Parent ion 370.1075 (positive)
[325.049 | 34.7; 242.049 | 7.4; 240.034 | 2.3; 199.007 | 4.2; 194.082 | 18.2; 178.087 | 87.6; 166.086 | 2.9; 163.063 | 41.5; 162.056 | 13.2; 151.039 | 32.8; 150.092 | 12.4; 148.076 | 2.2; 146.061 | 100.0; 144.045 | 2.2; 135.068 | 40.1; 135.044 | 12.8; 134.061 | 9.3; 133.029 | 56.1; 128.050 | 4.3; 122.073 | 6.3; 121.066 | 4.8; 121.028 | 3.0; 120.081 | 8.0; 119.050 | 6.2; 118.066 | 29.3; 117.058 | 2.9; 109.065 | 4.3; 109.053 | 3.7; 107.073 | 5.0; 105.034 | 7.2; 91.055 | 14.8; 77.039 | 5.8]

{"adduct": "[M+H]+", "formula": "C15H19N3O6S", "smiles": "CN1C(=O)CC(NS(=O)(=O)c2ccc(OC)c(C(=O)N(C)C)c2)C1=O", "instrument": "Bruker timsTOF Pro 2", "collision_energy": "40 eV", "ccs": "180.8"}
